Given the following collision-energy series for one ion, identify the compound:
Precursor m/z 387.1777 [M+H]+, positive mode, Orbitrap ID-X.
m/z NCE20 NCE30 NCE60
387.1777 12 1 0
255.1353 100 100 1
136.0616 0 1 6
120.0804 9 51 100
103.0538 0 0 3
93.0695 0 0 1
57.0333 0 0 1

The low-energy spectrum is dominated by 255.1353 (C13H15N6+), the high-energy spectrum by 120.0804 (C8H10N+).
Which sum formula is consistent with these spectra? C18H22N6O4
What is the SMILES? Nc1ccc(CCNc2ncnc3c2ncn3C2OC(CO)C(O)C2O)cc1
What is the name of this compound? APNEA
